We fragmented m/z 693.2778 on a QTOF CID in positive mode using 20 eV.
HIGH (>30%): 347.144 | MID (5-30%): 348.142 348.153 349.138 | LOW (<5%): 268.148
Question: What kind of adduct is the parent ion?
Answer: [2M+H]+
Question: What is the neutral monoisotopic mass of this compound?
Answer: 346.1351
Question: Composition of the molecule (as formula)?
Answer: C18H22N2O3S
Question: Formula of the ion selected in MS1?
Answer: C36H45N4O6S2+
Question: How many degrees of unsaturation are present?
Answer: 9
Question: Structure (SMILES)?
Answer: C1(c2ccccc2)CC(Nc2ccc(NS(C)(=O)=O)c(OC)c2)C1
